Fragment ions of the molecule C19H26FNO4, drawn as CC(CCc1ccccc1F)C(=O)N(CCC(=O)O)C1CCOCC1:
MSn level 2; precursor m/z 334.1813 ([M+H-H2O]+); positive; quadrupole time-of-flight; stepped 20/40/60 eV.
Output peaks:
109.046; 100 / 114.093; 10 / 151.093; 26 / 161.077; 2 / 174.113; 47 / 179.089; 15 / 334.180; 10
CCS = 171.6
